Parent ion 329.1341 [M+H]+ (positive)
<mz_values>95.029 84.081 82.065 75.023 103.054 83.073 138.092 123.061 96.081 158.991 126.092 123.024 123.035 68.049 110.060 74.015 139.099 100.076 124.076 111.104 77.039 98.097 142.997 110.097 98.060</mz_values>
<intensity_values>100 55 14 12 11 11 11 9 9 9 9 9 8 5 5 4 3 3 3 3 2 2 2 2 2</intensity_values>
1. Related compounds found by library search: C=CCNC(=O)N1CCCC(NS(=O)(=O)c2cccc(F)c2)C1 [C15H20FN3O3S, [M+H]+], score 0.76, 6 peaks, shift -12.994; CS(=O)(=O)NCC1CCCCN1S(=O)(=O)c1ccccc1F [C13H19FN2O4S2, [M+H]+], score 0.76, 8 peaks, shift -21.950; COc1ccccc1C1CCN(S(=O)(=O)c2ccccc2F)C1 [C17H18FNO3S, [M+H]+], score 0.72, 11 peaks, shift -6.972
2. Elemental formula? C15H21FN2O3S
3. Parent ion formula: C15H22FN2O3S+
4. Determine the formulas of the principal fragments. 158.991 C6H4FO2S+; 138.092 C8H12NO+; 96.081 C6H10N+; 95.029 C6H4F+; 84.081 C5H10N+; 83.073 C5H9N+; 82.065 C5H8N+; 75.023 C6H3+
5. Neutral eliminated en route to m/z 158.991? C9H18N2O
6. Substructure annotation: amide; sulfone; secondary amine; benzene ring; piperidine; aryl fluoride
7. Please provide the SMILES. C1CC(NC)CN(C(=O)C(C)S(=O)(=O)c2ccc(F)cc2)C1
8. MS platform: Bruker timsTOF Pro 2
9. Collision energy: 60 eV
10. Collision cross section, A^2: 170.3
